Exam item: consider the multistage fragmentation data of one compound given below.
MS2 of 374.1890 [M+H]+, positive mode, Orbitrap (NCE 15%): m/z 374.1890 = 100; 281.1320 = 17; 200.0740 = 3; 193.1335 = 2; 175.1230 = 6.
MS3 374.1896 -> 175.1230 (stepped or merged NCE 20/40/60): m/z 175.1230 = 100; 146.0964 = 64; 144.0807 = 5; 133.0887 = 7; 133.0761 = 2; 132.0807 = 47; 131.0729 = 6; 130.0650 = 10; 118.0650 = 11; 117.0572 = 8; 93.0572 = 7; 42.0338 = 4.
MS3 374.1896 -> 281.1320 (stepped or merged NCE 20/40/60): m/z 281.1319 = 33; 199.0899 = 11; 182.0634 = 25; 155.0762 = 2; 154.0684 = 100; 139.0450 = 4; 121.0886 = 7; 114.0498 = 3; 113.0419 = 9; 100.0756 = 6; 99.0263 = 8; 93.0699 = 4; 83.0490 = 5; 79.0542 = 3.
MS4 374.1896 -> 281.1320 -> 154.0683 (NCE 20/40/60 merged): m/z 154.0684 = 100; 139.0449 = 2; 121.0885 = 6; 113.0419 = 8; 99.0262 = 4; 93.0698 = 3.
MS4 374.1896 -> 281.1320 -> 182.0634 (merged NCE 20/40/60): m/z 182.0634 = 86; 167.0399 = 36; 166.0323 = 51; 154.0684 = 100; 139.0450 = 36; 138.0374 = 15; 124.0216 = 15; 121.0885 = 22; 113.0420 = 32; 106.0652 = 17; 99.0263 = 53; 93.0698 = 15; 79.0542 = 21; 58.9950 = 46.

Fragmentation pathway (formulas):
C20H28N3O2S+ -(C9H13NO2S)-> C11H15N2+
C20H28N3O2S+ -(C6H7N)-> C14H21N2O2S+ -(C6H9NO2)-> C8H12NS+
C20H28N3O2S+ -(C6H7N)-> C14H21N2O2S+ -(C5H9NO)-> C9H12NOS+
Question: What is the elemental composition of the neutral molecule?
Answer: C20H27N3O2S
Question: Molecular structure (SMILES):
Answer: Cc1sc(CC(=O)N2CCC(O)(Cc3ccncc3)CC2)nc1C(C)C
